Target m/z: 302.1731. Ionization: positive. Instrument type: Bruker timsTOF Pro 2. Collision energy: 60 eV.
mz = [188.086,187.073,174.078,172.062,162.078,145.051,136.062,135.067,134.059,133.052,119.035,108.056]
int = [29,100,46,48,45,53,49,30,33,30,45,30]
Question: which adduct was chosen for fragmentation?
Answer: [M+H]+
Question: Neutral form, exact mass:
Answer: 301.1651
Question: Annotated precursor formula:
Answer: C14H20N7O+
Question: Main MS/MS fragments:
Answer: 187.073 C8H7N6+, 174.078 C8H8N5+, 172.062 C8H6N5+, 162.078 C7H8N5+, 145.051 C7H5N4+
Question: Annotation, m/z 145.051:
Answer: C7H5N4+
Question: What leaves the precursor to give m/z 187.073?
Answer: C6H13NO
Question: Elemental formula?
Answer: C14H19N7O
Question: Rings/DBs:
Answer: 9
Question: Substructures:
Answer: amide, piperidine, pyrazole, pyrimidine
Question: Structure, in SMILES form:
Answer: CNC(=O)C1CCN(c2ncnc(-n3cccn3)c2N)CC1
